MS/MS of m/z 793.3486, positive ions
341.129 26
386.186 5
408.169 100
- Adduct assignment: [2M+Na]+
- Empirical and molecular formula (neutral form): C21H24FN3O3
- Note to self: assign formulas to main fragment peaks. 408.169 C21H24FN3NaO3+, 341.129 C19H18FN2O3+
- What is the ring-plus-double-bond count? 11
- Structure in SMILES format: CCNC(=O)c1ccc(C)c(NC(=O)c2cc(F)cc(N3CCOCC3)c2)c1
- Instrument: Bruker timsTOF Pro 2
- Energy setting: 60 eV
- Collision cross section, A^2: 282.8
